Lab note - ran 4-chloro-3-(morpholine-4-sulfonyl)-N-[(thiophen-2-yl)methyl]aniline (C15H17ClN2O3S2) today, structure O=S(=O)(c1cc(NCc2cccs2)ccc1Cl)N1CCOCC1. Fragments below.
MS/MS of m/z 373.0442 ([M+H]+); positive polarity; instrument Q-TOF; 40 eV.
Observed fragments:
(86.060 16) [C4H8NO+]
(87.068 7) [C4H9NO+]
(97.011 100) [C5H5S+]
(138.011 3) [C7H5ClN+]
(159.027 4)
(160.032 3)
(186.037 8) [C11H8NS+]
(187.045 4)
(195.002 3)
(222.014 3) [C11H9ClNS+]
Collision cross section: 176.6
